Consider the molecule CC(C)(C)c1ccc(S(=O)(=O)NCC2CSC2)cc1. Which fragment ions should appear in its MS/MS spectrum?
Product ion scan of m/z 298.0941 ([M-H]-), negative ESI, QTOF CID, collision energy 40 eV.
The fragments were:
>30% | 197.0642 [C10H13O2S-] / 252.1076 [C13H18NO2S-]
5-30% | 73.0120 [C3H5S-] / 133.1015 [C10H13-] / 188.1443 / 212.0765 [C10H14NO2S-] / 282.0636 [C13H16NO2S2-] / 298.0955 [C14H20NO2S2-]
<5% | 117.9961 [C3H4NO2S-] / 147.1052 / 148.1123 / 236.0750 [C12H14NO2S-]
